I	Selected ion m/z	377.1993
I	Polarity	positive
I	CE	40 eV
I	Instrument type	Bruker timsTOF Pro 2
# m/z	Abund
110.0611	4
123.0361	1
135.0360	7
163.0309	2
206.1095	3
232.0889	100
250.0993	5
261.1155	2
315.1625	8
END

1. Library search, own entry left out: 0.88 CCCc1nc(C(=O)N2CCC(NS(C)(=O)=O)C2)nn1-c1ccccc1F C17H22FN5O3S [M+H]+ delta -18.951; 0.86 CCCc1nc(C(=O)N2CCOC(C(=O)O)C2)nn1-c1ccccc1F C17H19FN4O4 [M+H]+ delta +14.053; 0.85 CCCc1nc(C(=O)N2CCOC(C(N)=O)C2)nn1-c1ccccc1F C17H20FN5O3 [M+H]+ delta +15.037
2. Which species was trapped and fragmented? [M+H]+
3. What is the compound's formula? C19H25FN4O3
4. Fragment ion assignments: 315.1625 C17H20FN4O+; 232.0889 C12H11FN3O+
5. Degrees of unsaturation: 9
6. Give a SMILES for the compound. CCCc1nc(C(=O)N2CCCC(OCCO)C2)nn1-c1ccccc1F
